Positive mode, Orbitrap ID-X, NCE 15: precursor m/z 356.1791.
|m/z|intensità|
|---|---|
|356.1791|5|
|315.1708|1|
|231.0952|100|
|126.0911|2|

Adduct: [M+H]+
Candidate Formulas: C20H25N3OS (0.0 ppm), C10H23F2N9OS (+1.1 ppm), C18H27FNO3P (+1.6 ppm), C15H20F3N7 (-4.0 ppm); 23 CHNOPSFCl formulas within 5 ppm
Formula: C20H25N3OS
Fragments: 231.0952 C13H15N2S+
Groups: amide; secondary amine; benzene ring; pyrrolidine; thiazole
Smiles: Cc1sc(NC(=O)CCC2CCNC2)nc1-c1ccc2c(c1)CCC2
